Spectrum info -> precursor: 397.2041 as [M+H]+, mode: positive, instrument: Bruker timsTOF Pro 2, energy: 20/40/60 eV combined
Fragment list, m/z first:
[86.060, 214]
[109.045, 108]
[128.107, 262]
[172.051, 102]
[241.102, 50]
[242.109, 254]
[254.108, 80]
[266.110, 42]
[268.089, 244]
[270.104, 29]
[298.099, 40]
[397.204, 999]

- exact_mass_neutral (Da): 396.1962
- Annotated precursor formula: C22H26FN4O2+
- Major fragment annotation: 268.089 C15H11FN3O+; 266.110 C16H13FN3+; 254.108 C15H13FN3+; 242.109 C14H13FN3+; 172.051 C9H6N3O+; 128.107 C7H14NO+; 109.045 C7H6F+; 86.060 C4H8NO+
- Give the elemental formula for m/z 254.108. C15H13FN3+
- Precursor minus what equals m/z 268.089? C7H15NO
- List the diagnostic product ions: 109.045 = fluorobenzyl
- Molecular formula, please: C22H25FN4O2
- Rings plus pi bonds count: 12
- List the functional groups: amide, tertiary amine, benzene ring, morpholine, imidazole, aryl fluoride
- Canonical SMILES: CC(C)N1CCOC(C(=O)Nc2ccc3[nH]c(Cc4ccccc4F)nc3c2)C1
